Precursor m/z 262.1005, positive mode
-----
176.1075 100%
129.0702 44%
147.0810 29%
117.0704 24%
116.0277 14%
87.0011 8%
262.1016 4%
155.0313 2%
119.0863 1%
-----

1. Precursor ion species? [M+H]+
2. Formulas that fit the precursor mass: C13H15N3OS (-1.4 ppm), C8H18F2NO4P (-3.6 ppm), C9H18ClF2NO3 (-4.2 ppm), C15H16ClNO (+4.5 ppm); 21 CHNOPSFCl formulas within 10 ppm
3. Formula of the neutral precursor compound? C13H15N3OS
4. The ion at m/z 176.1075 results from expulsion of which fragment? C2H2N2S
5. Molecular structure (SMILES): OCC1(NCc2nncs2)Cc2ccccc2C1
6. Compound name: (2-{[(1,3,4-thiadiazol-2-yl)methyl]amino}-2,3-dihydro-1H-inden-2-yl)methanol
7. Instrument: Bruker timsTOF Pro 2
8. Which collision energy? 20 eV
9. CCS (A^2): 157.8
